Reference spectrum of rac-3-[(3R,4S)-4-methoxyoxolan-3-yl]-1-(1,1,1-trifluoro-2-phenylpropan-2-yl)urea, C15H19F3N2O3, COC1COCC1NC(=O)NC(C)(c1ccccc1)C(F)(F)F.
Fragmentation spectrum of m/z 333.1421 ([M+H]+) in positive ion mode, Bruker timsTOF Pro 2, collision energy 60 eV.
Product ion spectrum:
69.0339 (12, C4H5O+), 83.0298 (4), 86.0606 (5, C4H8NO+), 103.0548 (11, C8H7+), 109.0452 (100), 123.0609 (7), 127.0360 (7), 133.0451 (31, C9H6F+), 153.0515 (7, C9H7F2+)
CCS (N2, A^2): 165.4
